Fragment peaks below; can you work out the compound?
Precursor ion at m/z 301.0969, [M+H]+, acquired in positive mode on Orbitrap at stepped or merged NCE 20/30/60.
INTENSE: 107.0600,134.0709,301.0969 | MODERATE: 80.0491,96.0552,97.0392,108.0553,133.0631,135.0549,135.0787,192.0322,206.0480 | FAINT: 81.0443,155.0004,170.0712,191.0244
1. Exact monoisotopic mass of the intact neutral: 300.0890
2. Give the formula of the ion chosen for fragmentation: C14H14ClN6+
3. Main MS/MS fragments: 206.0480 C10H9ClN3+; 192.0322 C9H7ClN3+; 135.0787 C7H9N3+; 134.0709 C7H8N3+; 107.0600 C6H7N2+
4. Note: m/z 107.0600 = C6H7N2+
5. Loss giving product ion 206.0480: C4H5N3
6. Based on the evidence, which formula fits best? C14H13ClN6
7. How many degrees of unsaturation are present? 11
8. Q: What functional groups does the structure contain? aniline nitrogen, nitrile, pyridine, aryl chloride
9. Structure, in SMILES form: CN(c1ncc(C#N)cc1Cl)C1CN(c2cnccn2)C1
